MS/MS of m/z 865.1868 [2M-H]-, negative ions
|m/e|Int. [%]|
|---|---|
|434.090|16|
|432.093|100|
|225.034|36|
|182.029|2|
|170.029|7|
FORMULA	C19H20ClN5O3S
PRECURSOR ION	C38H39Cl2N10O6S2-
FRAGMENTS	225.034 C9H9N2O3S-
SMILES	C(CNC(=O)c1nc(-n2nc(C)cc2C)ccc1Cl)c1ccc(S(N)(=O)=O)cc1
INSTRUMENT	Bruker timsTOF Pro 2
COLLISION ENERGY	20/40/60 eV combined
CCS	268.2
